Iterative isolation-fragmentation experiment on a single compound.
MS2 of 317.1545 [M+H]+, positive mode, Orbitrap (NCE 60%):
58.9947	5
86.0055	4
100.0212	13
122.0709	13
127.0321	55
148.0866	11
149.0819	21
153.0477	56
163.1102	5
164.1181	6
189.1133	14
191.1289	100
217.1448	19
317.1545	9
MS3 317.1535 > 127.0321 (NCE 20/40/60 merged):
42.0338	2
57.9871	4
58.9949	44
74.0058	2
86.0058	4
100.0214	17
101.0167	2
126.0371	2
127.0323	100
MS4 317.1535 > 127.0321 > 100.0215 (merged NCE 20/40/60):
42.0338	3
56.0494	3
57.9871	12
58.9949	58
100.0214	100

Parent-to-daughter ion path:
C15H21N6S+ -(C10H14N4)-> C5H7N2S+ -(CHN)-> C4H6NS+
Q: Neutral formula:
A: C15H20N6S
Q: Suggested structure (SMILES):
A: c1cc(N2CCN(c3nccs3)CC2)nc(N2CCCC2)n1
Q: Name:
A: 2-(pyrrolidin-1-yl)-4-[4-(1,3-thiazol-2-yl)piperazin-1-yl]pyrimidine
